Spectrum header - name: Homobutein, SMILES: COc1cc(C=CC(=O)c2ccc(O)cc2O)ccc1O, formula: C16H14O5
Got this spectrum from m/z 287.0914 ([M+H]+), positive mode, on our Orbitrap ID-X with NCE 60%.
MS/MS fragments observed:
(53.0384 3);(68.9968 4);(81.0331 22) C5H5O+;(89.0382 13) C7H5+;(109.0281 3) C6H5O2+;(111.0437 3) C6H7O2+;(117.0331 26) C8H5O+;(127.0386 4);(134.0359 4) C8H6O2+;(135.0437 3) C8H7O2+;(137.0230 100) C7H5O3+;(145.0281 17) C9H5O2+;(149.0593 7) C9H9O2+;(163.0387 6) C9H7O3+;(177.0545 2) C10H9O3+;(181.0646 2)
